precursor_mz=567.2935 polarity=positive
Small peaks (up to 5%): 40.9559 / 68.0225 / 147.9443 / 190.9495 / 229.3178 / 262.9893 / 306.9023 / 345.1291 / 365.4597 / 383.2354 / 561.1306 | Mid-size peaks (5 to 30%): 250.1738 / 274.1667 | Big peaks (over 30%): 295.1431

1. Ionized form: [2M+Na]+
2. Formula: C16H20N2O2
3. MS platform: Bruker timsTOF Pro 2
4. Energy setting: 40 eV
5. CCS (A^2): 225.4
